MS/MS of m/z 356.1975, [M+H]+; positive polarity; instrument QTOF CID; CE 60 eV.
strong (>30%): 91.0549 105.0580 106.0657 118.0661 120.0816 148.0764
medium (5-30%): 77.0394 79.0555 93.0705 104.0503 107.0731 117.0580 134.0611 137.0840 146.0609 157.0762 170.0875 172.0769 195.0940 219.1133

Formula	C20H25N3O3
Smiles	Cc1c(NCc2noc3c2CCCC3)cccc1C(=O)N1CCOCC1
